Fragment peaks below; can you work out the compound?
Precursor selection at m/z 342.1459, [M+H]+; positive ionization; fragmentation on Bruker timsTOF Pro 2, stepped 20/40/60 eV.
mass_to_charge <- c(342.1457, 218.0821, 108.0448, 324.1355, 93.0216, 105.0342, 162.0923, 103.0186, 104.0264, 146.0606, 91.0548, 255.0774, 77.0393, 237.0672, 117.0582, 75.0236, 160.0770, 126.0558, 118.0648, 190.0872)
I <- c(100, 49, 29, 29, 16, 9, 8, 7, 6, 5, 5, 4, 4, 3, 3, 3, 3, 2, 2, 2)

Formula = C18H19N3O4
Groups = amide; methoxy; benzene ring; pyridine; morpholine
Smiles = COc1cccc(NC(=O)c2ccc(C(=O)N3CCOCC3)cc2)n1
Name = N-(6-methoxypyridin-2-yl)-4-(morpholine-4-carbonyl)benzamide
